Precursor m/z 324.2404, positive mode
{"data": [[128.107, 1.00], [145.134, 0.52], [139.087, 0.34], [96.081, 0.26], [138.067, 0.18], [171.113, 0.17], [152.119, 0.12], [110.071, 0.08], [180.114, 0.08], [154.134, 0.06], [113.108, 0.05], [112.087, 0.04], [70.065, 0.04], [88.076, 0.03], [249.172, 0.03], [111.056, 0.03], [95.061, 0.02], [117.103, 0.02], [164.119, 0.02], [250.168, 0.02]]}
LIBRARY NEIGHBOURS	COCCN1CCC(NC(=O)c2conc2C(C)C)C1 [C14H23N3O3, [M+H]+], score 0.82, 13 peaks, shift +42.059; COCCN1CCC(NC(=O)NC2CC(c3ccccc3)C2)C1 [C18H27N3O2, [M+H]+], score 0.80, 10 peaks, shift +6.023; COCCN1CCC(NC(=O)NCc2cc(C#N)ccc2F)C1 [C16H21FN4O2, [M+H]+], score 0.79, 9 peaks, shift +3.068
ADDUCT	[M+H]+
FORMULA	C16H29N5O2
PRECURSOR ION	C16H30N5O2+
FRAGMENTS	145.134 C7H17N2O+, 139.087 C7H11N2O+, 128.107 C7H14NO+
SMILES	COCCN1CCC(NC(=O)Nc2c(C)nn(C(C)C)c2C)C1
INSTRUMENT	Bruker timsTOF Pro 2
COLLISION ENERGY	40 eV
CCS	185.1
